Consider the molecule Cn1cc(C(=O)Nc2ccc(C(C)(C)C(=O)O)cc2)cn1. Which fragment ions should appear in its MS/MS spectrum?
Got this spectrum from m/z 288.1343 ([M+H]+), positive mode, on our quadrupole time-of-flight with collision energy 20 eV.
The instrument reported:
strong (>30%): 242.129 [C14H16N3O+] 288.135 [C15H18N3O3+]
medium (5-30%): 109.040 [C5H5N2O+] 202.098 [C11H12N3O+]
weak (<5%): 83.060 [C4H7N2+] 135.081 [C9H11O+]
CCS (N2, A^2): 173.6
